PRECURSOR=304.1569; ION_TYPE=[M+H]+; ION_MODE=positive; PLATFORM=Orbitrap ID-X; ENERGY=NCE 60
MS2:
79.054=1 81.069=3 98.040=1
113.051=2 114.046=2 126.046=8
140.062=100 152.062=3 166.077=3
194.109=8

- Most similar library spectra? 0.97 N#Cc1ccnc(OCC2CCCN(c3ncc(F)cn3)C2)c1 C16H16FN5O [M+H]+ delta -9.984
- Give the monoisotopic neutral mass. 303.1495
- Formula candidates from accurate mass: C15H18FN5O (+0.3 ppm), C15H26FNS2 (+1.8 ppm), C10H18F5N5 (+4.6 ppm); 10 CHNOPSFCl formulas within 5 ppm
- Best-fit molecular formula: C15H18FN5O
- Top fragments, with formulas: 194.109 C10H13FN3+; 140.062 C6H7FN3+; 126.046 C5H5FN3+
- functional_groups: piperidine, pyrimidine, aryl fluoride
- SMILES: Cc1cnc(OCC2CCCN(c3ncc(F)cn3)C2)nc1
